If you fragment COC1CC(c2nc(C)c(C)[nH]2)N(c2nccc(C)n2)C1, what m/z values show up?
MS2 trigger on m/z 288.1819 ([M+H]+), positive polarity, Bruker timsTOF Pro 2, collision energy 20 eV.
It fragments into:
# ABUNDANT [30-100%]
288.1829 [C15H22N5O+], 192.1137 [C10H14N3O+], 147.0925 [C9H11N2+]
# LESS ABUNDANT [5-30%]
256.1564 [C14H18N5+], 166.0983 [C8H12N3O+], 160.0874 [C9H10N3+], 97.0767 [C5H9N2+]
# LOW ABUNDANCE [0-5%]
179.1187 [C10H15N2O+], 135.0920 [C8H11N2+], 110.0718 [C5H8N3+]
